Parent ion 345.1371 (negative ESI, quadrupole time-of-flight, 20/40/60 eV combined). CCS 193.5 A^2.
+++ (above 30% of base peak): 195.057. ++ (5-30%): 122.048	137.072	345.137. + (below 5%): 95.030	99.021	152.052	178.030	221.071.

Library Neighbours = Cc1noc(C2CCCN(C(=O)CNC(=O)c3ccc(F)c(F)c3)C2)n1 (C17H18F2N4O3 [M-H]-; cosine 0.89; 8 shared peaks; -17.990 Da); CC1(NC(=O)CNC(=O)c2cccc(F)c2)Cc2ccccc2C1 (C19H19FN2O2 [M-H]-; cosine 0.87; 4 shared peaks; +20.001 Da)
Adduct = [M-H]-
Formula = C17H19FN4O3
Smiles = Cc1noc(C2CCCN(C(=O)CNC(=O)c3cccc(F)c3)C2)n1
